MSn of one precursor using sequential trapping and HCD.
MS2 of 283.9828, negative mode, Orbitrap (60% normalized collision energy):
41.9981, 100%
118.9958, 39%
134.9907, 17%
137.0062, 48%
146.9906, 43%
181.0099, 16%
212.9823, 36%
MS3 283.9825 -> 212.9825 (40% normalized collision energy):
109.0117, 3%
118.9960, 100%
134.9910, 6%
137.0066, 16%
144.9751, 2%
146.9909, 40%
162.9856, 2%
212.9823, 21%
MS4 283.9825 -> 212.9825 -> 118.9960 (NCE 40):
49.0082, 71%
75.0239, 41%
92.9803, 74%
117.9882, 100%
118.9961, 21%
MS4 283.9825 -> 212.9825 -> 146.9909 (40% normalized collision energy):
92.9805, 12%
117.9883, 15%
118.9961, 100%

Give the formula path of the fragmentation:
C11H4F2NO4S- -(C2HNO2)-> C9H3F2O2S- -(C2F2O2)-> C7H3S-
C11H4F2NO4S- -(C2HNO2)-> C9H3F2O2S- -(CF2O)-> C8H3OS-
{"adduct": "[M-H]-", "formula": "C11H5F2NO4S", "smiles": "O=C1NC(=O)C(=Cc2ccc3c(c2)OC(F)(F)O3)S1"}
